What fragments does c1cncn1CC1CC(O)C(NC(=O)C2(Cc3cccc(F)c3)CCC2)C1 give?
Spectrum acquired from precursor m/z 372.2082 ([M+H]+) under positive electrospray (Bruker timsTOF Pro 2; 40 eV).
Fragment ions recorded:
69.0461; 0.04 "C3H5N2+" | 79.0555; 0.03 | 96.0817; 0.03 "C6H10N+" | 97.0661; 0.05 "C6H9O+" | 109.0455; 1.00 "C7H6F+" | 135.0615; 0.08 "C9H8F+" | 147.0929; 0.02 | 163.0564; 0.05 "C10H8FO+" | 163.0925; 0.67 "C11H12F+" | 191.0872; 0.03 "C12H12FO+" | 208.1139; 0.07 "C12H15FNO+" | 276.1394; 0.03 "C16H19FNO2+" | 304.1718; 0.09 "C18H23FNO2+" | 344.1767; 0.04 "C19H23FN3O2+" | 372.2087; 0.14 "C21H27FN3O2+"
CCS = 186.0
